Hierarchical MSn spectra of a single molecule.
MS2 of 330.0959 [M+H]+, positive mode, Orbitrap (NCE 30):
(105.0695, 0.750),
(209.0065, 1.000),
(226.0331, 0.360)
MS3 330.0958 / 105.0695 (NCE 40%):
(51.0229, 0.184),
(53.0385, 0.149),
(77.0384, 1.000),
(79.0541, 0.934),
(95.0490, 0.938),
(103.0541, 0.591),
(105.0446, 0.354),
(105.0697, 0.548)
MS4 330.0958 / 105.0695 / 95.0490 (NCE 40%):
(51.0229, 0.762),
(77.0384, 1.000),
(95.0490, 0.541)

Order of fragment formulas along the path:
C18H17FNO2S+, minus C10H8FNO2S gives C8H9+
Question: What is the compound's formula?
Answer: C18H16FNO2S
Question: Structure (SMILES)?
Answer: Fc1cccc2sc(C(=O)NC(C)c3ccccc3)c(OC)c12
Question: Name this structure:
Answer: 4-fluoro-3-methoxy-N-(1-phenylethyl)-1-benzothiophene-2-carboxamide
